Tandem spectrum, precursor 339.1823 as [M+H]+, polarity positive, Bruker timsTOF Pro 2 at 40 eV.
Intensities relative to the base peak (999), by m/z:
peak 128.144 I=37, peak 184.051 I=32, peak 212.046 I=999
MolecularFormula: C19H22N4O2. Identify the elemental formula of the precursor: C19H23N4O2+. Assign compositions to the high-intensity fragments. 212.046 C11H6N3O2+; 184.051 C10H6N3O+; 128.144 C8H18N+. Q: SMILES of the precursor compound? CC1(C)CCCN(C(=O)c2c[nH]n3c2nc(=O)c2ccccc23)CC1.
